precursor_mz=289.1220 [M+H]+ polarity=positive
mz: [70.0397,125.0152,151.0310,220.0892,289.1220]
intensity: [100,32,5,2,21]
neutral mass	288.1142
formula	C15H17ClN4
fragments	125.0152 C7H6Cl+; 70.0397 C2H4N3+
class	Benzenoids > Benzene and substituted derivatives > Halobenzenes
name	Myclobutanil
smiles	CCCCC(C#N)(Cn1cncn1)c1ccc(Cl)cc1
instrument	Orbitrap ID-X
collision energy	NCE 20/30/60 merged
